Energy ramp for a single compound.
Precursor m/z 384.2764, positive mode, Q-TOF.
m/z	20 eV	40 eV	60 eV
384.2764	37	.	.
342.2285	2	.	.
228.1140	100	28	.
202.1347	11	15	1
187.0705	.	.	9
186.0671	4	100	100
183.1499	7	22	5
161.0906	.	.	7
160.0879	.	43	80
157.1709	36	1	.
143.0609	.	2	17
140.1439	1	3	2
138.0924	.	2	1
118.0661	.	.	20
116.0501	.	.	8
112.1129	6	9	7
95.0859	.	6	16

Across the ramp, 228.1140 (C13H14N3O+) is the base peak at the low end and 186.0671 (C10H8N3O+) at the high end.
1. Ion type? [M+H]+
2. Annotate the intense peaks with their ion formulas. 228.1140 C13H14N3O+, 202.1347 C12H16N3+, 186.0671 C10H8N3O+, 183.1499 C10H19N2O+, 160.0879 C9H10N3+, 157.1709 C9H21N2+, 143.0609 C9H7N2+, 118.0661 C8H8N+
3. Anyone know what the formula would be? C22H33N5O
4. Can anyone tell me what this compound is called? 1-{4-[(dimethylamino)methyl]cyclohexyl}-3-[3-phenyl-1-(propan-2-yl)-1H-pyrazol-5-yl]urea
5. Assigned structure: CC(C)n1nc(-c2ccccc2)cc1NC(=O)NC1CCC(CN(C)C)CC1
